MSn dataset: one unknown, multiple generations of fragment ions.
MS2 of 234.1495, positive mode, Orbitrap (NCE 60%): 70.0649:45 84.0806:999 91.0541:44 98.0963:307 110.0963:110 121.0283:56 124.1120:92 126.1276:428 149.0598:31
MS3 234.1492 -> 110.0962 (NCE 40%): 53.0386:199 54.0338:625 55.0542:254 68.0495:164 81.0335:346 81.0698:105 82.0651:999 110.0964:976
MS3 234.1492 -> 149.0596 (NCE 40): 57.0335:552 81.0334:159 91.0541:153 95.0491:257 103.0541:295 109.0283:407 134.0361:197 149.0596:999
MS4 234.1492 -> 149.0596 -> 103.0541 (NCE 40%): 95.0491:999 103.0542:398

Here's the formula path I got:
C14H20NO2+ -(C7H8O2)-> C7H12N+
C14H20NO2+ -(C5H11N)-> C9H9O2+ -(CH2O2)-> C8H7+
{"adduct": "[M+H]+", "formula": "C14H19NO2", "name": "Piperoxan", "smiles": "c1ccc2c(c1)OCC(CN1CCCCC1)O2"}
